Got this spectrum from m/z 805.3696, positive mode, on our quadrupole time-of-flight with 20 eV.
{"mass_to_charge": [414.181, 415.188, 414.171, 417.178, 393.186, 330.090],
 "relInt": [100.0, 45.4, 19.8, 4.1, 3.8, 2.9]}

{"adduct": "[2M+Na]+", "formula": "C23H25N3O3", "precursor_ion": "C46H50N6NaO6+", "groups": "amide, methoxy, benzene ring, indole, piperidine", "smiles": "COc1ccc2[nH]cc(C3CCN(C(=O)c4ccc(NC(C)=O)cc4)CC3)c2c1"}
